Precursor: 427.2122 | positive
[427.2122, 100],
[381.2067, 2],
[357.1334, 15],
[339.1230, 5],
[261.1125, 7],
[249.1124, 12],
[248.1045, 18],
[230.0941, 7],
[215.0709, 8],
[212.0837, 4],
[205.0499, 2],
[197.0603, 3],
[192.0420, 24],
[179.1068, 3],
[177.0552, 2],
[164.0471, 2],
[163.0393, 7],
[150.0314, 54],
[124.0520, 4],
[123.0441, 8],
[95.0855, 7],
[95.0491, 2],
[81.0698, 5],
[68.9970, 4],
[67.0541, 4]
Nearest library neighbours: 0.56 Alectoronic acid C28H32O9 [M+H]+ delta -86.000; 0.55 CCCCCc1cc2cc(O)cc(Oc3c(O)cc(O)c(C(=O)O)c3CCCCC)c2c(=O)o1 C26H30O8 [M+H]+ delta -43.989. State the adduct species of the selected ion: [M+H]+. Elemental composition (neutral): C25H30O6. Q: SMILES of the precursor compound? CCCCCc1cc2cc(O)cc(Oc3c(O)cc(O)cc3CCCCC)c2c(=O)o1. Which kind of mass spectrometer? Orbitrap ID-X. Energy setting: stepped or merged NCE 20/30/45/60.
